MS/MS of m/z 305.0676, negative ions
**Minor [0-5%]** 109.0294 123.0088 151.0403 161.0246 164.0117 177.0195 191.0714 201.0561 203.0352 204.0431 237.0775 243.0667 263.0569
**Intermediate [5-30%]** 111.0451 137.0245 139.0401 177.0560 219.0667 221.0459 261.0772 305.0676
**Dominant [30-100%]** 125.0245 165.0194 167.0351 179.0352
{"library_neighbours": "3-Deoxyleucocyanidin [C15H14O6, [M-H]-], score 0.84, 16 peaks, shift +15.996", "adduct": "[M-H]-", "formula": "C15H14O7", "name": "(+)-Gallocatechin", "smiles": "Oc1cc(O)c2c(c1)OC(c1cc(O)c(O)c(O)c1)C(O)C2", "reported_from": "Camellia sinensis, Vitis vinifera, Acacia mearnsii, Vicia faba and others", "instrument": "Orbitrap ID-X", "collision_energy": "NCE 30%"}
